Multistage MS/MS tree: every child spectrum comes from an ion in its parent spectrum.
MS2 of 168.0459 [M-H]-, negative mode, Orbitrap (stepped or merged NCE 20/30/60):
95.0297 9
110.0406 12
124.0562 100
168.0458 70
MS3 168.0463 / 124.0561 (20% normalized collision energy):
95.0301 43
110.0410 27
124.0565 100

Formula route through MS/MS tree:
C8H7FNO2-, minus CO2 gives C7H7FN-
{"formula": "C8H8FNO2", "smiles": "CNc1ccc(F)cc1C(=O)O"}
